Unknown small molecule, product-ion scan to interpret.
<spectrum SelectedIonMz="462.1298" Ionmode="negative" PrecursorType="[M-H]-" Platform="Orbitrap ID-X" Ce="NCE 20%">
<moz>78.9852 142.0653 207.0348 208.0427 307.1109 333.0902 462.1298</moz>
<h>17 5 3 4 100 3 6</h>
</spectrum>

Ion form [M-H]-; neutral M computed as 462.1298 + 1.0073 = 463.1371.
Candidates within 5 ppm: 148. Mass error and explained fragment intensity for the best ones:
C16H25N5O9S -0.5 ppm, 100%
C12H21F4N9O4S -0.6 ppm, 100%
C17H23F6N3O3S +1.4 ppm, 100%
C22H23F2N3O4S -1.4 ppm, 100%
No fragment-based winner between C22H23F2N3O4S and C16H25N5O9S; C22H23F2N3O4S is assigned (-1.4 ppm, RDBE 12).
Taking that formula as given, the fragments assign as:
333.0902 C16H17N2O4S-, loss of C6H5F2N
78.9852 CH3O2S-, loss of C21H19F2N3O2
Fragments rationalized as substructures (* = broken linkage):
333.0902 *C(=O)CS(=O)(=O)c1cn(CC(=O)N(CC)CC)c2ccccc12
78.9852 *CS(*)(=O)=O
Taken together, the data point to CCN(CC)C(=O)Cn1cc(S(=O)(=O)CC(=O)Nc2ccc(F)cc2F)c2ccccc21 (C22H23F2N3O4S).
